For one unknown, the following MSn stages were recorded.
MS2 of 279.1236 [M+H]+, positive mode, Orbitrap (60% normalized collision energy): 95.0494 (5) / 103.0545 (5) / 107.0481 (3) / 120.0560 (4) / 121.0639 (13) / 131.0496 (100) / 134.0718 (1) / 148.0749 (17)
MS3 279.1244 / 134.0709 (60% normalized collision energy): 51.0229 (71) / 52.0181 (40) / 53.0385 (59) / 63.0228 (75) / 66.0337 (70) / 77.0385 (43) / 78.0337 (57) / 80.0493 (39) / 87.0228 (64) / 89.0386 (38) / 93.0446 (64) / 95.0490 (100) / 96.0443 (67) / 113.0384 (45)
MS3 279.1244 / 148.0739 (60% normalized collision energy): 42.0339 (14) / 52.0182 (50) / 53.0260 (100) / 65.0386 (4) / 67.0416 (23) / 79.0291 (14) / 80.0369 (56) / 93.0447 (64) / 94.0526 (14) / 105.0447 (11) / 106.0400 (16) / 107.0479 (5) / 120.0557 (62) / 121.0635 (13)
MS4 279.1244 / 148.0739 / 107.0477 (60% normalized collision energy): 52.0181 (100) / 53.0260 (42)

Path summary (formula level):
C16H15N4O+, minus C9H7NO gives C7H8N3+
C16H15N4O+, minus C9H7O gives C7H8N4+, minus C2H3N gives C5H5N3+
Formula	C16H14N4O
Smiles	Cc1[nH]nc2ncc(NCc3ccc4occc4c3)cc12
